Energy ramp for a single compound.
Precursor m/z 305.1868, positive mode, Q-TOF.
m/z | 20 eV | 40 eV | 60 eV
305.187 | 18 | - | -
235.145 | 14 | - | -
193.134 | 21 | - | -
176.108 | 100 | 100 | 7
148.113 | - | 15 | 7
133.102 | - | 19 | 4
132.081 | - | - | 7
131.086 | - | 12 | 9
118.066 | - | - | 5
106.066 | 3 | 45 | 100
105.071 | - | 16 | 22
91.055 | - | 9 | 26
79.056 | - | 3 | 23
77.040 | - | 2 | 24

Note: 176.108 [C11H14NO+] is the top peak at low CE, replaced by 106.066 [C7H8N+] once the energy is high.
adduct	[M+H]+
formula	C17H24N2O3
smiles	CC(C)C(=O)Nc1cccc(CNC(=O)C2CCOCC2)c1
